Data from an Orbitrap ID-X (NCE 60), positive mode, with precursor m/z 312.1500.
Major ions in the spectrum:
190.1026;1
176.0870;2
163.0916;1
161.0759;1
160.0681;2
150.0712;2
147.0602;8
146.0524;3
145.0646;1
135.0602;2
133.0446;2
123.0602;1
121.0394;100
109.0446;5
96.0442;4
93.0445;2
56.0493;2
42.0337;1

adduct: [M+H]+
neutral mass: 311.1434
fragments: 147.0602 C10H8F+; 121.0394 C6H5N2O+; 109.0446 C7H6F+; 96.0442 C5H6NO+
diagnostic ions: 109.0446 = fluorobenzyl
formula: C18H18FN3O
rdbe: 11
smiles: O=C(Nc1ccncc1)N1CCC(=Cc2ccccc2F)CC1
